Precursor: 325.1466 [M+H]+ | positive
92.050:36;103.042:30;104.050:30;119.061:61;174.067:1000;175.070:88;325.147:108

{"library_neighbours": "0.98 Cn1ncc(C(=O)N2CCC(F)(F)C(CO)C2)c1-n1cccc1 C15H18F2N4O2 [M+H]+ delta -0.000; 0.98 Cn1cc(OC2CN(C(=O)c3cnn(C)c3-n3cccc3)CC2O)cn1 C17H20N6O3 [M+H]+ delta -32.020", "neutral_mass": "324.1386", "formula": "C18H17FN4O", "smiles": "Cn1ncc(C(=O)N2CC(c3ccccc3F)C2)c1-n1cccc1", "instrument": "Bruker timsTOF Pro 2", "collision_energy": "stepped 20/40/60 eV", "ccs": "174.6"}
